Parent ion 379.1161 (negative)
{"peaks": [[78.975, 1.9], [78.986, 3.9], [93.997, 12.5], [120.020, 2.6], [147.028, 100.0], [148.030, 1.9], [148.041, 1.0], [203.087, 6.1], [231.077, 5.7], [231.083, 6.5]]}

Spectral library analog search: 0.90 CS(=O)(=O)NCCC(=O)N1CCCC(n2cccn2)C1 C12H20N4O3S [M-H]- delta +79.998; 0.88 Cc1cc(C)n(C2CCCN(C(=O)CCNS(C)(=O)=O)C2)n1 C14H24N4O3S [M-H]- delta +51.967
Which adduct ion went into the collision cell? [M-H]-
Possible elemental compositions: C18H24N2O3S2 (+1.4 ppm), C26H17FO2 (+5.6 ppm), C16H13FN10O (-6.3 ppm), C19H14F2N6O (+9.6 ppm); 142 CHNOPSFCl formulas within 10 ppm
What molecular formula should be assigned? C18H24N2O3S2
Major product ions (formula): 147.028 C9H7S-, 93.997 CH4NO2S-, 78.986 CH3O2S-
Elucidated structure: Cc1ccc2sc(C(=O)N3CCCCC3CCNS(C)(=O)=O)cc2c1
MS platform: Bruker timsTOF Pro 2
Which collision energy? 40 eV
CCS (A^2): 190.5
